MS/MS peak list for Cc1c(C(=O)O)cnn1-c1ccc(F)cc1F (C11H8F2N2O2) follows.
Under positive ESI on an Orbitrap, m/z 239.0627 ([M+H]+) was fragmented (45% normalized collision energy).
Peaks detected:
- big peaks, > 30 %: 153.0382, 154.0460, 195.0725
- mid-size peaks, 5–30 %: 56.0494, 121.0446, 127.0352, 134.0401, 140.0303, 141.0507, 148.0555, 155.0413, 166.0460, 168.0619, 169.0569, 221.0518, 239.0622
- small peaks, ≤ 5 %: 128.0304, 160.0431, 167.0412, 180.0490
